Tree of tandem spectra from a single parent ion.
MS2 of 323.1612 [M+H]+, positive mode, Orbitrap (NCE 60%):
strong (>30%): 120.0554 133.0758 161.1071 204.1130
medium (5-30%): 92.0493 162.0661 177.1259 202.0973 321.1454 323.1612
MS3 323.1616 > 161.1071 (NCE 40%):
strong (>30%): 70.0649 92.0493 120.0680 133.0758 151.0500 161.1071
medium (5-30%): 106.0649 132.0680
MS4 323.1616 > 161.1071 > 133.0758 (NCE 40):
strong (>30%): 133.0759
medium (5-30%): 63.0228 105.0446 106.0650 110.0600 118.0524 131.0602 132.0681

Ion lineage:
C17H19N6O+ -(C7H6N4O)-> C10H13N2+ -(C2H4)-> C8H9N2+
1. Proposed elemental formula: C17H18N6O
2. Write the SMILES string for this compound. O=C(NCc1ccnc(N2CCCC2)c1)c1ccc2nccn2n1
